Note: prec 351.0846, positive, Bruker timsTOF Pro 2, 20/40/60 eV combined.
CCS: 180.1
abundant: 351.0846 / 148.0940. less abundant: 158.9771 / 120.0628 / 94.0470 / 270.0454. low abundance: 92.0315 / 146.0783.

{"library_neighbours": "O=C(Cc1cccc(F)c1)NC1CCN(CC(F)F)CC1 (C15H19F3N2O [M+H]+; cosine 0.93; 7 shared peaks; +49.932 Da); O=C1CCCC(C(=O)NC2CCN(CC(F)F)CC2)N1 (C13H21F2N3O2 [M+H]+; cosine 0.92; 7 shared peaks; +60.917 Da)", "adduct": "[M+H]+", "formula": "C15H18Cl2F2N2O", "fragments": "270.0454 C13H14Cl2NO+, 148.0940 C7H12F2N+, 120.0628 C5H8F2N+, 94.0470 C3H6F2N+, 92.0315 C3H4F2N+", "smiles": "FC(F)CN1CCC(NC(=O)Cc2ccc(Cl)c(Cl)c2)CC1", "name": "2-(3,4-dichlorophenyl)-N-[1-(2,2-difluoroethyl)piperidin-4-yl]acetamide"}
